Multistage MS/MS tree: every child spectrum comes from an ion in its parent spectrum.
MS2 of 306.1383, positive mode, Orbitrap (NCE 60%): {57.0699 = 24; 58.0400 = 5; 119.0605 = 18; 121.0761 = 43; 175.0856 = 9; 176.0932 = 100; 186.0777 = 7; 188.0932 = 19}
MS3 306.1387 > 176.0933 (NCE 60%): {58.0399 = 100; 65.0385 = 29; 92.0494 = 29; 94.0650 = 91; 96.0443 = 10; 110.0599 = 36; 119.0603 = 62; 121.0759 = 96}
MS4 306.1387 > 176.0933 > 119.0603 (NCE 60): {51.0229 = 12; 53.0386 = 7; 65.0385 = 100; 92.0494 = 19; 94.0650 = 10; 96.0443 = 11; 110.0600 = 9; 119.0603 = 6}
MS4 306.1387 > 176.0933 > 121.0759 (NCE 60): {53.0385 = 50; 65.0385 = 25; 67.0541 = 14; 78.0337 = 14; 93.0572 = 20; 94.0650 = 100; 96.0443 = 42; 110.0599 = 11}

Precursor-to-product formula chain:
C14H20N5OS+ -(C6H10OS)-> C8H10N5+ -(CH3N3)-> C7H7N2+
C14H20N5OS+ -(C6H10OS)-> C8H10N5+ -(CHN3)-> C7H9N2+
Adduct	[M+H]+
Formula	C14H19N5OS
Smiles	Cc1cccc(-c2nc(NC(=O)CSC(C)(C)C)n[nH]2)n1
Name	2-(tert-butylsulfanyl)-N-[5-(6-methylpyridin-2-yl)-4H-1,2,4-triazol-3-yl]acetamide
